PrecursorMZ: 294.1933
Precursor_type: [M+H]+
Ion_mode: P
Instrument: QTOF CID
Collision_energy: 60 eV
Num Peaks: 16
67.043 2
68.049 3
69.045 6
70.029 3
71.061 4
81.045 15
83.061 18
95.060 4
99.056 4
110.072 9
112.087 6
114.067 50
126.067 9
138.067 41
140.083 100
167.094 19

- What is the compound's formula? C14H23N5O2
- Annotation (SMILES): CC1CCCCN1C(=O)CN1CCn2c(nn(C)c2=O)C1
- So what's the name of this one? 2-methyl-7-[2-(2-methylpiperidin-1-yl)-2-oxoethyl]-2H,3H,5H,6H,7H,8H-[1,2,4]triazolo[4,3-a]pyrazin-3-one
